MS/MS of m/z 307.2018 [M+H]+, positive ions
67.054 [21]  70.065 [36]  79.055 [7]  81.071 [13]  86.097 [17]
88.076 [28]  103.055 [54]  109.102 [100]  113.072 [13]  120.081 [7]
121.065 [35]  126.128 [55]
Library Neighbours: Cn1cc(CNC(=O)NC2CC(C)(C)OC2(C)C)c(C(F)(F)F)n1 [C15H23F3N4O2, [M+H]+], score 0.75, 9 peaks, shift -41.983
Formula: C17H26N2O3
Smiles: CC1(C)CC(NC(=O)NC(CO)c2ccccc2)C(C)(C)O1
Instrument: Bruker timsTOF Pro 2
Collision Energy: 40 eV
Ccs: 173.8
